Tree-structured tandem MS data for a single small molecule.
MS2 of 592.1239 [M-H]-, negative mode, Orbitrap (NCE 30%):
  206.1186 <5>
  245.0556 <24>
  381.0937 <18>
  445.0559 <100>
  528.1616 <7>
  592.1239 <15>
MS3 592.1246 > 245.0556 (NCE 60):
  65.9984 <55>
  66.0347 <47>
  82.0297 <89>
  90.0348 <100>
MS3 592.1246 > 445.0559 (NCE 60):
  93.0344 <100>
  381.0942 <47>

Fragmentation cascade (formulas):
C34H26NO5S2- -(C9H9NO)-> C25H17O4S2-
1. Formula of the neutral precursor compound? C34H27NO5S2
2. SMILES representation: COc1ccc(C(=O)c2ccccc2-c2ccc3c(c2)S(=O)(=O)Cc2cc(C(=O)NCc4ccc(C)cc4)sc2-3)cc1
